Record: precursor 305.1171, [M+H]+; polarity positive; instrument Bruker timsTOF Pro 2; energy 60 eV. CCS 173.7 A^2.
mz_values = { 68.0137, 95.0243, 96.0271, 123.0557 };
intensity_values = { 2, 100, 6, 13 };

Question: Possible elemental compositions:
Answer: C15H17ClN4O (+2.4 ppm), C7H21ClN6O3S (+4.6 ppm), C9H19ClF2N4O3 (-5.1 ppm), C10H14F6N4 (-8.0 ppm); 52 CHNOPSFCl formulas within 10 ppm
Question: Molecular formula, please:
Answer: C15H17ClN4O
Question: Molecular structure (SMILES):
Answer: CCn1cc(C(=O)Nc2cc(Cl)ccc2NC2CC2)cn1
Question: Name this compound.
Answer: N-[5-chloro-2-(cyclopropylamino)phenyl]-1-ethyl-1H-pyrazole-4-carboxamide
